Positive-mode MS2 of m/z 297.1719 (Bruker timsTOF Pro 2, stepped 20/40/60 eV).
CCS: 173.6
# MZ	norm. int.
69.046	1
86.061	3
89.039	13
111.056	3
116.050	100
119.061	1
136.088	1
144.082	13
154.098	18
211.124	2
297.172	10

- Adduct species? [M+H]+
- Which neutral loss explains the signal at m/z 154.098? C10H9N
- Which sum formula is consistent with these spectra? C17H20N4O
- Degree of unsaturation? 10
- 2D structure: CCC(NC1CC(O)C1n1cccn1)c1ccc(C#N)cc1
